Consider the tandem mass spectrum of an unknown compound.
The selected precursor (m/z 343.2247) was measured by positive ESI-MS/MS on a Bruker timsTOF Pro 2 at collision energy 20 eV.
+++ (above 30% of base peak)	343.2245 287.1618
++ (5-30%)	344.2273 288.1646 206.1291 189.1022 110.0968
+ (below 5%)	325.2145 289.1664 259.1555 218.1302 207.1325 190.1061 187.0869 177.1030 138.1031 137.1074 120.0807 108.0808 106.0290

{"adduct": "[M+H]+", "neutral_mass": "342.2168", "precursor_ion": "C18H27N6O+", "fragments": "287.1618 C14H19N6O+; 206.1291 C11H16N3O+; 189.1022 C11H13N2O+", "neutral_losses": "C4H8 (butene) to 287.1618", "formula": "C18H26N6O", "rdbe": "9", "groups": "amide, secondary amine, pyridine, piperidine", "smiles": "CC(C)(C)n1cc(CNC2CCN(C(=O)c3ccncc3)CC2)nn1"}
